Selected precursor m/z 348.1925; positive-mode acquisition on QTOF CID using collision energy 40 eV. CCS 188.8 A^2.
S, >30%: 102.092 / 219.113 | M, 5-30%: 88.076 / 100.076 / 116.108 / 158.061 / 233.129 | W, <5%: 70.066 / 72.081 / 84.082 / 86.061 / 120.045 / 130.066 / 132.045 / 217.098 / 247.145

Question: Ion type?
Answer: [M+H]+
Question: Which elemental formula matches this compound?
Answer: C18H25N3O4
Question: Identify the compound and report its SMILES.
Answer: COCCN1CCCN(CC(O)COc2ccc(C#N)cc2)CC1=O
